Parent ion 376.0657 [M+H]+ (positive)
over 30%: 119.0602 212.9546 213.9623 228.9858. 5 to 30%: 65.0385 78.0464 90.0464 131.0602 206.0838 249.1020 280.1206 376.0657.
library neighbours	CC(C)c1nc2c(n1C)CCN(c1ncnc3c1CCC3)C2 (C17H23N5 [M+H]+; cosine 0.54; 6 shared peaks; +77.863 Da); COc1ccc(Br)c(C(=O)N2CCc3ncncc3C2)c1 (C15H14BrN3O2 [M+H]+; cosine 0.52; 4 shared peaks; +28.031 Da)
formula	C17H18BrN3O2
precursor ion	C17H19BrN3O2+
smiles	COc1cc(Br)cc(CNCc2nc3ccccc3[nH]2)c1OC
instrument	Orbitrap ID-X, MSn scans merged into one pseudo-MS2
collision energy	NCE 20/30/40/60 merged
